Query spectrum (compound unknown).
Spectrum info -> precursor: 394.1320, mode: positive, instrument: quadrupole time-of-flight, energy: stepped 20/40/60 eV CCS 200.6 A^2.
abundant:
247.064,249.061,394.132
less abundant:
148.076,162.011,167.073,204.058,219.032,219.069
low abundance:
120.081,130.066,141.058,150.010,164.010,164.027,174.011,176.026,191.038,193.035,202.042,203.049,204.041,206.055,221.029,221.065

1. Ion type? [M+H]+
2. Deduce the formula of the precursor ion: C22H21ClN3O2+
3. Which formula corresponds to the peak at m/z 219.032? C11H8ClN2O+
4. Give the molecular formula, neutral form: C22H20ClN3O2
5. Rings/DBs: 14
6. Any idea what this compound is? 6-chloro-2-cyclopropyl-N-(2-oxo-1,2,5,6,7,8-hexahydroquinolin-5-yl)quinoline-4-carboxamide
7. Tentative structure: O=C(NC1CCCc2[nH]c(=O)ccc21)c1cc(C2CC2)nc2ccc(Cl)cc12
